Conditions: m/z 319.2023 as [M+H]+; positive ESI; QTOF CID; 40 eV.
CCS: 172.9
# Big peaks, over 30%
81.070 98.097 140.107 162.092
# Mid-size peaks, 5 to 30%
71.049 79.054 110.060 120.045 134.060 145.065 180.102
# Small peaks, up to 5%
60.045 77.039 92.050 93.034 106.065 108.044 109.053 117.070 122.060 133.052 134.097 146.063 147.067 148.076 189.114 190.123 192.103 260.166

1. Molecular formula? C18H26N2O3
2. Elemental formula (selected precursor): C18H27N2O3+
3. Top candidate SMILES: CC(=O)NC1CCC(Nc2ccccc2OC2CCOC2)CC1
